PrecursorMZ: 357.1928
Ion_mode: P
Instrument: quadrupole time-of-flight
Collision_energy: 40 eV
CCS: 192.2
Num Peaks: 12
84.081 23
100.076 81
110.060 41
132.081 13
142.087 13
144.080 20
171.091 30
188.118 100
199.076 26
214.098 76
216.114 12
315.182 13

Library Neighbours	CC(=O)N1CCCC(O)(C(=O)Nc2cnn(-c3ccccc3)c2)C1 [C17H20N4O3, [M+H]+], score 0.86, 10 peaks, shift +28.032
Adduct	[M+H]+
Formula	C19H24N4O3
Fragments	214.098 C12H12N3O+, 188.118 C11H14N3+, 171.091 C11H11N2+, 110.060 C6H8NO+, 100.076 C5H10NO+
Smiles	CC(=O)N1CCCC(O)(C(=O)Nc2cnn(-c3ccc(C)cc3C)c2)C1
